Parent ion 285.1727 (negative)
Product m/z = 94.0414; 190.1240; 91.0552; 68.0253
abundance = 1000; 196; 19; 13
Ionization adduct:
[M-H]-
Formula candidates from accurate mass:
C8H24ClFN8 (+1.1 ppm), C16H22N4O (+2.1 ppm), C10H24F2N4O3 (-5.8 ppm), C13H26N4OS (-9.6 ppm); 11 CHNOPSFCl formulas within 10 ppm
What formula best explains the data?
C16H22N4O
State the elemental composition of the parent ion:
C16H21N4O-
Major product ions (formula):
190.1240 C12H16NO-, 94.0414 C4H4N3-
2D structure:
c1(CC(C)(C)C)ccccc1C(=O)NC(C)c1nc[nH]n1
Instrument:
Bruker timsTOF Pro 2
Energy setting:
40 eV
Collision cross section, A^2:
174.0
